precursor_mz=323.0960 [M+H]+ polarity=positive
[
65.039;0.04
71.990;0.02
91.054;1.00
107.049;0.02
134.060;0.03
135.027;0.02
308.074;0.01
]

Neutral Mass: 322.0888
Formula: C17H14N4OS
Fragments: 91.054 C7H7+, 65.039 C5H5+
Smiles: COc1ccccc1-c1nnc2sc(Cc3ccccc3)nn12
Instrument: Orbitrap ID-X
Collision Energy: NCE 60%
